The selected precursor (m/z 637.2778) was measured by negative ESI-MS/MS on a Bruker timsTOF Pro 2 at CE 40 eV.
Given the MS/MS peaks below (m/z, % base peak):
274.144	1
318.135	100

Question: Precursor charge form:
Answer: [2M-H]-
Question: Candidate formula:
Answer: C17H21NO5
Question: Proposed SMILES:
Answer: COc1cc(C2(C(=O)N3CCOC(C(=O)O)C3)CC2)ccc1C
